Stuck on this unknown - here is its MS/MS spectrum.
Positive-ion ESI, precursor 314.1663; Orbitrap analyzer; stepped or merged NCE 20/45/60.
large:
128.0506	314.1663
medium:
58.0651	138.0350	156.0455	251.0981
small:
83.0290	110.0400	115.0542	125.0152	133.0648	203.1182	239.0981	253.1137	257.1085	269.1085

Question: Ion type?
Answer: [M+H]+
Question: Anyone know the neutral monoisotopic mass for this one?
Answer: 313.1590
Question: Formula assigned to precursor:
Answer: C18H21FN3O+
Question: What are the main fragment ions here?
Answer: 251.0981 C16H12FN2+; 138.0350 C7H5FNO+; 58.0651 C3H8N+
Question: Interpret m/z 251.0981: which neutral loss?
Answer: C2H9NO
Question: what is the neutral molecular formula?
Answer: C18H20FN3O
Question: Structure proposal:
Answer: CCN1CCc2c(cccc2NC(=O)c2ccc(F)c(C)n2)C1
